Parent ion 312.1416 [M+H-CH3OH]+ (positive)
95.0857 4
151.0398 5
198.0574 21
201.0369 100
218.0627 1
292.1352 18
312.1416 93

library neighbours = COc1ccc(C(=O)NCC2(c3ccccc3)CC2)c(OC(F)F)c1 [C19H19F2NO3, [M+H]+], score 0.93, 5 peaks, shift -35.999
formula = C17H23F2NO4
fragments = 292.1352 C16H19FNO3+; 201.0369 C9H7F2O3+; 198.0574 C9H9FNO3+; 151.0398 C8H7O3+; 95.0857 C7H11+
smiles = C1CCCC(CNC(=O)c2ccc(OC)cc2OC(F)F)(OC)C1
instrument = Bruker timsTOF Pro 2
collision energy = 20 eV
ccs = 169.5
